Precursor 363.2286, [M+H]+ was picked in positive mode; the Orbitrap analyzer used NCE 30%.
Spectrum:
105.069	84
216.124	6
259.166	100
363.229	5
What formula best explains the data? C21H26N6
MS2 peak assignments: 259.166 C13H19N6+; 216.124 C11H14N5+; 105.069 C8H9+
What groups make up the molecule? tertiary amine; benzene ring; piperazine; pyrazole; pyrimidine
Proposed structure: Cc1cc(C)n(-c2cc(N3CCN(C(C)c4ccccc4)CC3)ncn2)n1
